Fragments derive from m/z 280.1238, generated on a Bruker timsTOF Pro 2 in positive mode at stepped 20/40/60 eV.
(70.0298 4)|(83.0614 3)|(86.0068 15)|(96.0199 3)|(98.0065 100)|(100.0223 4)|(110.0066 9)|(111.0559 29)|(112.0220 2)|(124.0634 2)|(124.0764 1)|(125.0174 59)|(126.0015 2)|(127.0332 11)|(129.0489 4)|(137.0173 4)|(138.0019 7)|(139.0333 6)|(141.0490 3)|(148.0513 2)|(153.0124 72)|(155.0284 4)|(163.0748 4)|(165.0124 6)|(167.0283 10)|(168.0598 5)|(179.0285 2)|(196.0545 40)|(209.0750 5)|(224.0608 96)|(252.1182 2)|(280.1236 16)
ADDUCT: [M+H]+
FORMULA: C12H17N5OS
NAME: 1-tert-butyl-N-methyl-N-[(1,3-thiazol-2-yl)methyl]-1H-1,2,3-triazole-4-carboxamide
SMILES: CN(Cc1nccs1)C(=O)c1cn(C(C)(C)C)nn1
